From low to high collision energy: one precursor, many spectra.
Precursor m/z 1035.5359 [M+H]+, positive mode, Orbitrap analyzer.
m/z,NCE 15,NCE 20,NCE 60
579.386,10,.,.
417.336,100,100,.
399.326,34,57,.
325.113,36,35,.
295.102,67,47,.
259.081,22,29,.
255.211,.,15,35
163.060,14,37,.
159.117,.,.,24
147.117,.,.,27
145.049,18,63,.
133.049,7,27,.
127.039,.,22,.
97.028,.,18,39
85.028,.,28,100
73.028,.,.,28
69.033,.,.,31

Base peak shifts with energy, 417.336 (C27H45O3+) first, then 85.028 (C4H5O2+) at the top of the ramp.
fragments: 417.336 C27H45O3+; 399.326 C27H43O2+; 255.211 C19H27+; 163.060 C6H11O5+; 147.117 C11H15+; 145.049 C6H9O4+; 133.049 C5H9O4+; 127.039 C6H7O3+
formula: C50H82O22
smiles: CC1CCC2(OC1)OC1CC3C4CCC5CC(OC6OC(CO)C(OC7OC(COC8OCC(O)C(O)C8O)C(OC8OC(CO)C(O)C(O)C8O)C(O)C7O)C(O)C6O)CCC5(C)C4CCC3(C)C1C2C
reported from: Asparagus filicinus
